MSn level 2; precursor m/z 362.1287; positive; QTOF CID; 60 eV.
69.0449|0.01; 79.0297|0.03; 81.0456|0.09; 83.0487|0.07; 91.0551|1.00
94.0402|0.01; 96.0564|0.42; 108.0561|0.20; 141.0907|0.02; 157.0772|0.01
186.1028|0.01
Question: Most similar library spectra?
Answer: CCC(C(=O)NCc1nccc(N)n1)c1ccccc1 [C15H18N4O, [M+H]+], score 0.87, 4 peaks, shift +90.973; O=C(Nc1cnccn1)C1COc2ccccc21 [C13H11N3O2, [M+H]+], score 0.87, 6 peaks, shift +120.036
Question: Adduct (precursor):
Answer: [M+H]+
Question: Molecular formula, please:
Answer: C16H19N5O3S
Question: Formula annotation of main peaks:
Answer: 108.0561 C5H6N3+, 96.0564 C4H6N3+, 91.0551 C7H7+, 81.0456 C4H5N2+
Question: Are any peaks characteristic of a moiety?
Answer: 91.0551 = benzyl/tropylium
Question: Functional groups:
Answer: methoxy; sulfonamide; benzene ring; pyrazole
Question: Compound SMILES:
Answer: COCCn1ccc(NS(=O)(=O)c2cnn(Cc3ccccc3)c2)n1
Question: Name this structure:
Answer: 1-benzyl-N-[1-(2-methoxyethyl)-1H-pyrazol-3-yl]-1H-pyrazole-4-sulfonamide
